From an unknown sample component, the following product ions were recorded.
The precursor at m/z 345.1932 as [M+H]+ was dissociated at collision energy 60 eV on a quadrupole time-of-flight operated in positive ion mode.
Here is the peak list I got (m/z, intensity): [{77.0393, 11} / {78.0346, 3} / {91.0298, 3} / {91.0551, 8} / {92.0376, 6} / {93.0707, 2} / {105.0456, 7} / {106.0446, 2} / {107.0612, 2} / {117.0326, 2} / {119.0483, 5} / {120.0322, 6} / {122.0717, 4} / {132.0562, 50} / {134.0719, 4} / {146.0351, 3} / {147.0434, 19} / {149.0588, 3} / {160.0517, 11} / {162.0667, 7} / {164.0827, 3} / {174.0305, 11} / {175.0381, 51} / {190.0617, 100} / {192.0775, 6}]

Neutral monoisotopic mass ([M+H]+): 345.1932 - 1.0073 = 344.1859 Da
Of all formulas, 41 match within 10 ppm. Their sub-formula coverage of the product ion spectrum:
C11H24N10OS +1.2 ppm, 96%
C16H29N2O4P -1.7 ppm, 78%
C18H24N4O3 +3.1 ppm, 99%
C16H26F2N4S +3.8 ppm, 84%
C13H25ClN8O +5.6 ppm, 81%
C18H24N4O3 was retained as the molecular formula: +3.1 ppm, RDBE 9, best fragment agreement.
Interpreting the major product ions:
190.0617 C9H8N3O2+, loss of C9H17NO
160.0517 C8H6N3O+, loss of C10H19NO2
147.0434 C9H7O2+, loss of C9H18N4O
132.0562 C7H6N3+, loss of C11H19NO3
77.0393 C6H5+, loss of C12H20N4O3
Matched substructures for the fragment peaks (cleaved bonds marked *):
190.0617 *C(=O)c1cnc2c(cnn2C)c1OC
160.0517 *c1cnc2c(cnn2C)c1OC
132.0562 *c1cnc2c(cnn2C)c1*
Identified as 2-ethoxy-6-{4-methoxy-1-methyl-1H-pyrazolo[3,4-b]pyridine-5-carbonyl}-6-azaspiro[3.4]octane (C18H24N4O3); SMILES: CCOC1CC2(CCN(C(=O)c3cnc4c(cnn4C)c3OC)C2)C1
